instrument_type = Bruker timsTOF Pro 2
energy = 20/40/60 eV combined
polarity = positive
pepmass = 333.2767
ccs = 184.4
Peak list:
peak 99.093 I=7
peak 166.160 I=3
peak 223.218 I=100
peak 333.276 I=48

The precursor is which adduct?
[M+H]+
Candidate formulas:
C15H33FN6O (-1.7 ppm), C18H32N6 (+1.7 ppm), C18H37FN2S (+9.9 ppm); 9 CHNOPSFCl formulas within 10 ppm
Assigned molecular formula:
C18H32N6
How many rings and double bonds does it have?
6
Propose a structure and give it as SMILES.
CC(C)C1CCC(N2CCN(Cc3nnnn3C3CC3)CC2)CC1
